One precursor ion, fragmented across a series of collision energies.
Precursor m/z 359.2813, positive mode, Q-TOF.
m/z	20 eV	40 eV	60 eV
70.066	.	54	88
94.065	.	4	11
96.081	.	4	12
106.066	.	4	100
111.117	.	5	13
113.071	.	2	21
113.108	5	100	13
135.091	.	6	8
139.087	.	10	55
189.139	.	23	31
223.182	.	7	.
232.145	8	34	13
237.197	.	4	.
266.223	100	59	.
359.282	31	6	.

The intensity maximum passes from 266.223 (C15H28N3O+) at low energy to 106.066 (C7H8N+) at high energy.
- Which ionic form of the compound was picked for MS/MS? [M+H]+
- Fragment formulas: 266.223 C15H28N3O+; 232.145 C13H18N3O+; 189.139 C12H17N2+; 139.087 C7H11N2O+; 113.108 C6H13N2+; 113.071 C5H9N2O+; 111.117 C8H15+; 106.066 C7H8N+
- Molecular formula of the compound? C21H34N4O
- Connectivity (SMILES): N1(CCc2ccncc2)CCC(NC(=O)NC2C(C)CCCC2C)CC1
- Name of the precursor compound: 3-(2,6-dimethylcyclohexyl)-1-{1-[2-(pyridin-4-yl)ethyl]piperidin-4-yl}urea
